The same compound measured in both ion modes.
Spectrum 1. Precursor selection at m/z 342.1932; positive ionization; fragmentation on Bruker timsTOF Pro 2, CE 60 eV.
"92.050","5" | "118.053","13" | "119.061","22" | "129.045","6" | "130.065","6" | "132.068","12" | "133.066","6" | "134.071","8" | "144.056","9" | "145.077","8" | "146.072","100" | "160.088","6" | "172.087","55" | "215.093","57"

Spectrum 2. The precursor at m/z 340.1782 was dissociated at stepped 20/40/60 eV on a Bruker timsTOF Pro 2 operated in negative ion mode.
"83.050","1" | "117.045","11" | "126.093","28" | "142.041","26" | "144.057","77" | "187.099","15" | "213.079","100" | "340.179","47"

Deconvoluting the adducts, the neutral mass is 341.1859 from 342.1932 as [M+H]+, 341.1855 from 340.1782 as [M-H]-.
Write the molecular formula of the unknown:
C18H23N5O2
Assign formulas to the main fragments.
from the [M-H]- precursor, 213.079 C11H9N4O-, 187.099 C10H11N4-, 144.057 C8H6N3-, 142.041 C8H4N3-, 126.093 C7H12NO-
Structure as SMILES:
CN1CCCCC(C(=O)NC2CN(c3nc4ccccc4[nH]3)C2)C1=O
Name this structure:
N-[1-(1H-1,3-benzodiazol-2-yl)azetidin-3-yl]-1-methyl-2-oxoazepane-3-carboxamide
